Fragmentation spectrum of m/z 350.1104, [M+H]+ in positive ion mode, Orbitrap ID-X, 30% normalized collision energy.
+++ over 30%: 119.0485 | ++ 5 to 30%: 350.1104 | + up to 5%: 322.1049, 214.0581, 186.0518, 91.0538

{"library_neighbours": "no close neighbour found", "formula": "C17H14F3N3O2", "smiles": "Cc1cccc(C(=O)N2N=C(c3ccncc3)CC2(O)C(F)(F)F)c1"}
